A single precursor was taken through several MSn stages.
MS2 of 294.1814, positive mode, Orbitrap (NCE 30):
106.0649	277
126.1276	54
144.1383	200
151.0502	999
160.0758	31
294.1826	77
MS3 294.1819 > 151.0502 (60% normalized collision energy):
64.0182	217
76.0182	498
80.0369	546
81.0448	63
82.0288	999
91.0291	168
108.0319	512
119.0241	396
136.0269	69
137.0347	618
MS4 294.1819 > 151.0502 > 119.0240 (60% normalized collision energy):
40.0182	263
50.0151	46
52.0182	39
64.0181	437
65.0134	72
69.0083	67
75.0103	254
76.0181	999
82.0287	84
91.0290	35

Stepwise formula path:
C15H24N3O3+ -(C8H17NO)-> C7H7N2O2+ -(CH4O)-> C6H3N2O+
Adduct	[M+H]+
Formula	C15H23N3O3
Smiles	COc1cc(NC(=O)N2CCC(O)CC(C)(C)C2)ccn1
Name	5-hydroxy-N-(2-methoxypyridin-4-yl)-3,3-dimethylazepane-1-carboxamide
